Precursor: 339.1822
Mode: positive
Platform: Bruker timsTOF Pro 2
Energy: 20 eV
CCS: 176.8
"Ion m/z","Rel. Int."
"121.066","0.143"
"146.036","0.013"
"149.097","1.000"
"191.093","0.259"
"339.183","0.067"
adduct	[M+H]+
neutral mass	338.1743
formula	C19H22N4O2
diagnostic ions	121.066 = methoxybenzyl
smiles	CCN(C(=O)c1cn2cccnc2n1)C(C)Cc1ccc(OC)cc1
